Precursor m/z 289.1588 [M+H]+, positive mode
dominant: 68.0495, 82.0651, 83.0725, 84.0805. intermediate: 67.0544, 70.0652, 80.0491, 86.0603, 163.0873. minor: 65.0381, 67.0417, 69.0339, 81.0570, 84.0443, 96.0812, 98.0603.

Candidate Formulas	C13H21F5O (+0.9 ppm), C13H24N2O3S (+2.6 ppm), C11H21FN6S (-6.0 ppm); 18 CHNOPSFCl formulas within 10 ppm
Formula	C13H24N2O3S
Groups	lactam, sulfonamide, piperidine
Smiles	CCCCS(=O)(=O)N1CCCC(N2CCCC2=O)C1
Name	1-[1-(butane-1-sulfonyl)piperidin-3-yl]pyrrolidin-2-one
Instrument	Bruker timsTOF Pro 2
Collision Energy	60 eV
Ccs	164.0
